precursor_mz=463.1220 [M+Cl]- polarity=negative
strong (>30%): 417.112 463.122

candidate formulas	C15H30Cl2N6O2S (-0.5 ppm), C18H25FN4O5S (-0.9 ppm), C24H23F3N2S (-1.9 ppm), C23H26Cl2N4 (-2.0 ppm), C14H27F3O11 (+4.8 ppm); 102 CHNOPSFCl formulas within 5 ppm
formula	C18H25FN4O5S
smiles	NC(=O)N1CCCC(CNC(=O)C2CC(O)CN2S(=O)(=O)c2ccc(F)cc2)C1
instrument	Orbitrap ID-X
collision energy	NCE 20%
